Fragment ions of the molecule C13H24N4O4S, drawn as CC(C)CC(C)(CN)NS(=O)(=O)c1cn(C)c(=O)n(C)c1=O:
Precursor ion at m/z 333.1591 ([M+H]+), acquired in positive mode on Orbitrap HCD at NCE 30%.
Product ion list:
**TALL (over 30%)** 97.1008, 114.1274
**MEDIUM (5 to 30%)** 55.0540, 69.0695
**SHORT (up to 5%)** 44.0493
